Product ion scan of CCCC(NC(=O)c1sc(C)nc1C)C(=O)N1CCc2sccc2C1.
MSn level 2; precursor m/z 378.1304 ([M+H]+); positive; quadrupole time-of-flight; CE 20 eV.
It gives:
[
211.091[1000] = C10H15N2OS+
378.132[627] = C18H24N3O2S2+
239.086[263] = C11H15N2O2S+
140.054[141] = C7H10NS+
]
Ion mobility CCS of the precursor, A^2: 199.2
